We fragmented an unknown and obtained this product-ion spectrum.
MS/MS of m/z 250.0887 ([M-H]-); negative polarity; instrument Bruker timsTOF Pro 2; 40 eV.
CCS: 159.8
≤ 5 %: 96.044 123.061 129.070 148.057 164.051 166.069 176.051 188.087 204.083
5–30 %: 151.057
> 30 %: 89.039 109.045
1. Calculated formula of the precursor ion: C13H13FNO3-
2. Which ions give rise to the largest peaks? 188.087 C12H11FN-; 166.069 C9H9FNO-; 151.057 C9H8FO-; 109.045 C7H6F-; 89.039 C7H5-
3. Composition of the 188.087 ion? C12H11FN-
4. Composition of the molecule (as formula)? C13H14FNO3
5. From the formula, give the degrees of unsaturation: 7
6. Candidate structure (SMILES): Cc1ccc(C(=O)N(CC(=O)O)C2CC2)cc1F
7. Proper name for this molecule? 2-[N-cyclopropyl-1-(3-fluoro-4-methylphenyl)formamido]acetic acid
